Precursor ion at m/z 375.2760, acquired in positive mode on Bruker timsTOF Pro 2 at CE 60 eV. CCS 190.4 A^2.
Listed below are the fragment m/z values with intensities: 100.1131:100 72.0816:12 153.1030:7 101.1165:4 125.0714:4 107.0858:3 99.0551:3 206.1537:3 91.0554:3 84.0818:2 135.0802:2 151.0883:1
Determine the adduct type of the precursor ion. [M+H]+
Empirical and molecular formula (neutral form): C21H34N4O2
Which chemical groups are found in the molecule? tertiary amine; urea; benzene ring; piperidine
What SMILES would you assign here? C1CN2CCC(CC2)N1C(=O)NCc1ccccc1OCCN(CC)CC
Compound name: N-({2-[2-(diethylamino)ethoxy]phenyl}methyl)-1,4-diazabicyclo[3.2.2]nonane-4-carboxamide
